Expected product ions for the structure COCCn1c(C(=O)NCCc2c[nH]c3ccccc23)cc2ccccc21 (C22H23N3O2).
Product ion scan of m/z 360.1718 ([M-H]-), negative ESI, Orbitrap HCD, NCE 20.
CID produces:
mz, abundance
41.9979, 6
116.0499, 2
185.0705, 100
328.1434, 69
360.1692, 19
